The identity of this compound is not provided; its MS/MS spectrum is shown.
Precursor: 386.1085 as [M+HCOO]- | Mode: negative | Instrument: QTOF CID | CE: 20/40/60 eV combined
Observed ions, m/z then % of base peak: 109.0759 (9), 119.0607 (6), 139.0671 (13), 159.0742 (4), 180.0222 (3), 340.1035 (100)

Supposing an [M+HCOO]- ion, M works out to 386.1085 - 44.9982 = 341.1103 Da.
Taking C16H18ClF2N3O from the 66 candidates at 10 ppm (-1.0 ppm error, RDBE 8).
Candidate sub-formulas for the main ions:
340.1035 C16H17ClF2N3O-, loss of formic acid from the adduct (CH2O2)
159.0742 C7H9F2N2-, loss of C10H10ClNO3
139.0671 C7H8FN2-, loss of C10H11ClFNO3
119.0607 C7H7N2-, loss of C10H12ClF2NO3
109.0759 C6H9N2-, loss of C11H10ClF2NO3
Cleaved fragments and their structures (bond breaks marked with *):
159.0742 *Cc1c(C)nn(C(F)F)c1C
109.0759 *Cc1c(C)nn(*)c1C
It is N-[(1S)-1-(4-chlorophenyl)ethyl]-2-[1-(difluoromethyl)-3,5-dimethyl-1H-pyrazol-4-yl]acetamide, C16H18ClF2N3O; SMILES string C(F)(F)n1nc(C)c(CC(=O)NC(C)c2ccc(Cl)cc2)c1C.
